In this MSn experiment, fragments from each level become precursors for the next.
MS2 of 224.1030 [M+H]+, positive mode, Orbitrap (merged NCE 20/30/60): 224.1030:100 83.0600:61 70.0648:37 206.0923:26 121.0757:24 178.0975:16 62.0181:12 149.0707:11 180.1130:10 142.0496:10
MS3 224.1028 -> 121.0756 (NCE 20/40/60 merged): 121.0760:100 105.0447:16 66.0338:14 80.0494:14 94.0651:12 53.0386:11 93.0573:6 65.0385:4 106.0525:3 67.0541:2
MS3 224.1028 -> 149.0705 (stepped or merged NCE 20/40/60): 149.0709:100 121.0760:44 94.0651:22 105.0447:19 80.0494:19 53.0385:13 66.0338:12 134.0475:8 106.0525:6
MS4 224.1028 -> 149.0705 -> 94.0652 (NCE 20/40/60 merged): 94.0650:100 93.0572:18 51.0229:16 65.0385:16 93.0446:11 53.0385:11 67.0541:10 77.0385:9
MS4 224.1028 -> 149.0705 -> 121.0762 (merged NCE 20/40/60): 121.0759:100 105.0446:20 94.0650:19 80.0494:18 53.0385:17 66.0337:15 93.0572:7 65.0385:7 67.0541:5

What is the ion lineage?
C10H14N3O3+ -(C3H5NO3)-> C7H9N2+
C10H14N3O3+ -(C2H5NO2)-> C8H9N2O+ -(C2HNO)-> C6H8N+
C10H14N3O3+ -(C2H5NO2)-> C8H9N2O+ -(CO)-> C7H9N2+
- What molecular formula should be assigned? C10H13N3O3
- 2D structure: CN1C(=O)CC(C(=O)O)C1c1ccnn1C
